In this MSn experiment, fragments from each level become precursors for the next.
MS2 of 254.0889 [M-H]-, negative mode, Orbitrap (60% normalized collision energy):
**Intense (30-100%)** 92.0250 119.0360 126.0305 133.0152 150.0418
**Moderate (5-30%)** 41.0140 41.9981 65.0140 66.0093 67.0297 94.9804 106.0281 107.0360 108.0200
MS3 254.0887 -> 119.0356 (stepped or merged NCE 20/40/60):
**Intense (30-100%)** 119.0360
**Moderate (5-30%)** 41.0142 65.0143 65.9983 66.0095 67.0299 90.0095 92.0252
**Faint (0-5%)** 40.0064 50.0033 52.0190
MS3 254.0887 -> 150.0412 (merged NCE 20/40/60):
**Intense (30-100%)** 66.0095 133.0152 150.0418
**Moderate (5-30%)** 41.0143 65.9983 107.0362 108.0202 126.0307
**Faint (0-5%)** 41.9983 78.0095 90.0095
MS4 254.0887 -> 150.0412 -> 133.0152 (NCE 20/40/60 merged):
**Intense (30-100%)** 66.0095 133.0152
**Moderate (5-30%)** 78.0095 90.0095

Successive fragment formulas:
C9H12N5O4- -(C4H8O3)-> C5H4N5O- -(H3N)-> C5HN4O-
FORMULA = C9H13N5O4
CLASS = Imidazopyrimidines / Purines and purine derivatives
NAME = Ganciclovir
SMILES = c12[nH]c(N)nc(=O)c1ncn2COC(CO)CO
REPORTED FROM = Homo sapiens, Acremonium persicinum
